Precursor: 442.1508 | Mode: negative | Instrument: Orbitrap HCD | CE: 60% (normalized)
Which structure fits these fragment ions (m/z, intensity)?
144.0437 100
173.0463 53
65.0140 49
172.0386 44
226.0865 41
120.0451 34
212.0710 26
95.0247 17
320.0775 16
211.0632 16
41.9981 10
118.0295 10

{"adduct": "[M-H]-", "formula": "C24H21N5O4", "rdbe": "17", "smiles": "COc1ccc(C(NC(=O)c2cnc(-c3cccnn3)[nH]c2=O)c2ccc(OC)cc2)cc1"}
